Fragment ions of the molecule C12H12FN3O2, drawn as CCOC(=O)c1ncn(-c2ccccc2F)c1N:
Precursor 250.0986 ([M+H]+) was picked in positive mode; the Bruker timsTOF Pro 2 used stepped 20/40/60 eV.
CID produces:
(204.0574, 100.0)
(149.0516, 3.8)
(137.0516, 6.2)
(122.0409, 31.0)
(102.0345, 3.6)
(95.0299, 12.3)
(75.0231, 3.6)
